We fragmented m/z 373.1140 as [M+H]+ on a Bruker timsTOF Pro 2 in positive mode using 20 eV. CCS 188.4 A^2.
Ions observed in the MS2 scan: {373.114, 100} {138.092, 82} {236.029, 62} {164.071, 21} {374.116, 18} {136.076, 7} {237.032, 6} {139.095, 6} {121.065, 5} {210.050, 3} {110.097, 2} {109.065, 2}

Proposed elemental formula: C18H17FN4O2S
Please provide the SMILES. Cc1ccc(F)cc1-c1nnc(NC(=O)N2CCCc3occc3C2)s1
